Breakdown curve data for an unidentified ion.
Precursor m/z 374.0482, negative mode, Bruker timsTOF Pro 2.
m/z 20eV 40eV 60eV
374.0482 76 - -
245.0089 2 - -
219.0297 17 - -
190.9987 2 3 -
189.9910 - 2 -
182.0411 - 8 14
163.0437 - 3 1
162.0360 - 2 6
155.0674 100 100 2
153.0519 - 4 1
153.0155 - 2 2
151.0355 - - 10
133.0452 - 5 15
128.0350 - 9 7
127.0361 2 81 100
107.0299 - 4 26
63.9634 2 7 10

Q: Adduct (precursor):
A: [M-H]-
Q: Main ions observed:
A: 219.0297 C9H9F2O2S-, 127.0361 C7H5F2-, 107.0299 C7H4F-
Q: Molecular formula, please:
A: C16H13F4NO3S
Q: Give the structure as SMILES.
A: Fc1cc(CS(=O)(=O)C(C)C(=O)Nc2cc(F)ccc2F)ccc1F
